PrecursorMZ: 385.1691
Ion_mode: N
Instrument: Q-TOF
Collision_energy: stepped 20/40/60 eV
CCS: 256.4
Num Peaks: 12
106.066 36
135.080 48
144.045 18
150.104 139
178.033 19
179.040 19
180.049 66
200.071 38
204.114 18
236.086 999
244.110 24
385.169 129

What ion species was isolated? [M-H]-
Give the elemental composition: C20H26N4O2S
SMILES: Cc1ccc(NC(=O)CSC(C)C(=O)Nc2c3c(nn2C)CCCC3)cc1
Best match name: N-(2-methyl-4,5,6,7-tetrahydro-2H-indazol-3-yl)-2-({[(4-methylphenyl)carbamoyl]methyl}sulfanyl)propanamide
